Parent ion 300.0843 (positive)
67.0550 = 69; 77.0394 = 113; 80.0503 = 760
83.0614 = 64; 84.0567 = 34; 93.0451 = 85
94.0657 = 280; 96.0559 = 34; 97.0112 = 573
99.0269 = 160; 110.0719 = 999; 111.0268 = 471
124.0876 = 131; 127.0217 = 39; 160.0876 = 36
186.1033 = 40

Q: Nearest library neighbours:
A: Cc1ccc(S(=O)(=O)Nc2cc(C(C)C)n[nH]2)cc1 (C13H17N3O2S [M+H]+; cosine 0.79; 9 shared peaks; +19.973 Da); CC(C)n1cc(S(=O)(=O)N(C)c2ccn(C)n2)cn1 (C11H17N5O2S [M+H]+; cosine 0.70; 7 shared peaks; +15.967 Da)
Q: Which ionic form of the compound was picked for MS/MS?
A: [M+H]+
Q: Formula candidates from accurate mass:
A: C9H18NO8P (+0.1 ppm), C11H17Cl2F2N3 (+0.9 ppm), C12H17N3O2S2 (+2.7 ppm), C9H10FN7O4 (-2.7 ppm), C12H12ClF2N5 (+7.0 ppm); 44 CHNOPSFCl formulas within 10 ppm
Q: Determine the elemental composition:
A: C12H17N3O2S2
Q: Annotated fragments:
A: 111.0268 C6H7S+; 110.0719 C5H8N3+; 97.0112 C5H5S+; 94.0657 C6H8N+; 80.0503 C5H6N+
Q: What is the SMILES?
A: Cc1cc(S(=O)(=O)Nc2cc(C(C)C)n[nH]2)sc1C
Q: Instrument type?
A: Bruker timsTOF Pro 2
Q: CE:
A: 60 eV
Q: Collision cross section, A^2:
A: 172.0
